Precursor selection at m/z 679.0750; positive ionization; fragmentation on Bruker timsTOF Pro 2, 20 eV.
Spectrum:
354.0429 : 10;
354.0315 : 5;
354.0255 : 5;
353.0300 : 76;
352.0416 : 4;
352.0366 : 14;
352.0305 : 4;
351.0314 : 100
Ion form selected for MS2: [2M+Na]+. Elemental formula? C13H17BrN2O3. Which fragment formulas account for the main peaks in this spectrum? 351.0314 C13H17BrN2NaO3+.
